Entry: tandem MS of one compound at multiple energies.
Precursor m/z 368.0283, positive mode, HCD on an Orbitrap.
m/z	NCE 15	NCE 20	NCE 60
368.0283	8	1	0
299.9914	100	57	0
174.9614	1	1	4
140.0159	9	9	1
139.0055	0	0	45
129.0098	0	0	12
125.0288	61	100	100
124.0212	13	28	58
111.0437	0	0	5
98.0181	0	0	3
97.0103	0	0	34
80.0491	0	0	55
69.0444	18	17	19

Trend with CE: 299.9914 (C12H11ClNO2S2+) dominant early, 125.0288 (C6H7NS+) dominant late.
Which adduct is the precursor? [M+H]+
Identify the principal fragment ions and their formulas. 299.9914 C12H11ClNO2S2+; 125.0288 C6H7NS+; 124.0212 C6H6NS+; 97.0103 C5H5S+; 80.0491 C5H6N+; 69.0444 C3H5N2+
What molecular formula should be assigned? C15H14ClN3O2S2
2D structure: O=S(=O)(NCC(c1ccsc1)n1cccn1)c1ccccc1Cl
